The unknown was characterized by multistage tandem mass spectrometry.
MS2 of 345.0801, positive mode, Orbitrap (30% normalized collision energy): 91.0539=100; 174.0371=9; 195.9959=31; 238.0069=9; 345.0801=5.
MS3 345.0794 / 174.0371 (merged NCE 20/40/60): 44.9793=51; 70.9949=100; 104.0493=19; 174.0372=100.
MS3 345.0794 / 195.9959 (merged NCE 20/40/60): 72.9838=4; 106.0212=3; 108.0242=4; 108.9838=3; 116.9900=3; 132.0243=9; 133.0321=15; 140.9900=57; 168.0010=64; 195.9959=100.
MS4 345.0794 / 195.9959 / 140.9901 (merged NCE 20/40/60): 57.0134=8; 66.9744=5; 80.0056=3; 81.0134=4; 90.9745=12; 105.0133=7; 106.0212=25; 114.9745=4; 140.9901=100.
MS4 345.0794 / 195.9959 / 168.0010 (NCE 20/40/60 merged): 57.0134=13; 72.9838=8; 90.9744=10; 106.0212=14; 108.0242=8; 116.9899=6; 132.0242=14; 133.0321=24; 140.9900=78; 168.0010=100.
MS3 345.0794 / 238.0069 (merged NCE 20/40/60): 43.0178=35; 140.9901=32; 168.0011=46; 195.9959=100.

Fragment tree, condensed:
C18H15ClFN2O2+, minus C9H11NO gives C9H4ClFNO+, minus C2HNO gives C7H3ClF+
C18H15ClFN2O2+, minus C9H11NO gives C9H4ClFNO+, minus CO gives C8H4ClFN+
C18H15ClFN2O2+, minus C7H9N gives C11H6ClFNO2+
Which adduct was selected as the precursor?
[M+H]+
What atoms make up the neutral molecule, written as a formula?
C18H14ClFN2O2
Which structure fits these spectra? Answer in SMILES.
Cc1onc(-c2c(F)cccc2Cl)c1C(=O)NCc1ccccc1
